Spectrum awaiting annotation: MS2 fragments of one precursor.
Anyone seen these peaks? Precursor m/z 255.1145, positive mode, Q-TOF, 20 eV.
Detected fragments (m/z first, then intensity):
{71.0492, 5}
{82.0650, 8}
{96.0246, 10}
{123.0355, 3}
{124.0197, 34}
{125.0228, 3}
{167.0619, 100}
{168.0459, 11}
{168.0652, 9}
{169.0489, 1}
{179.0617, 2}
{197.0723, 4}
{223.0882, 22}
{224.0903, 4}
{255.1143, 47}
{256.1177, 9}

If [M+H]+ is correct, the neutral compound is 255.1145 - 1.0073 = 254.1072 Da.
Entry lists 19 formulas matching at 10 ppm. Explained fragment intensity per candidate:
C12H15FN2O3 +2.2 ppm, 94%
C7H16ClFN6O +5.5 ppm, 73%
C15H14N2O2 +6.7 ppm, 83%
The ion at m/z 96.0246 discriminates the candidates: C12H15FN2O3 gives C5H3FN+, while C15H14N2O2 offers no subformula.
Best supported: C12H15FN2O3, mass error +2.2 ppm, RDBE 6.
Diagnostic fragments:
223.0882 C11H12FN2O2+, loss of methanol (CH4O)
168.0459 C8H7FNO2+, loss of morpholine (C4H9NO)
167.0619 C8H8FN2O+, loss of C4H8O2
124.0197 C6H3FNO+, loss of C6H13NO2
96.0246 C5H3FN+, loss of C7H13NO3
82.0650 C5H8N+, loss of C7H8FNO3
71.0492 C4H7O+, loss of C8H9FN2O2
Putative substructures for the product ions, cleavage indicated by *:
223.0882 *CC1CN(C(=O)c2ccc(F)cn2)CCO1
124.0197 *C(=O)c1ccc(F)cn1
96.0246 *c1ccc(F)cn1
71.0492 *CC(*)COC
Spectrum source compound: COCC1CN(C(=O)c2ccc(F)cn2)CCO1, C12H15FN2O3.
